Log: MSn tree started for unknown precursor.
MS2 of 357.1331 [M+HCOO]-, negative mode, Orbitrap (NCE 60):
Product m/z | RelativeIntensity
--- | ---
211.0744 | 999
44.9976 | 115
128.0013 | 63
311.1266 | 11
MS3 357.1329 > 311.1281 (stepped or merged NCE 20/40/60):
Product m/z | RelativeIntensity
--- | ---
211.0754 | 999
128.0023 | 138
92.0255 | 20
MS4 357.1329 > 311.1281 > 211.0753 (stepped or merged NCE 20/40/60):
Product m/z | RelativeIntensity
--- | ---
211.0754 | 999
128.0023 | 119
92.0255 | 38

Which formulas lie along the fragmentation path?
C15H22ClN4O4- -(CH2O2)-> C14H20ClN4O2- -(C5H8O2)-> C9H12ClN4-
FORMULA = C14H21ClN4O2
SMILES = CC(C)(C)OC(=O)N1CCC(Nc2cc(Cl)ncn2)CC1
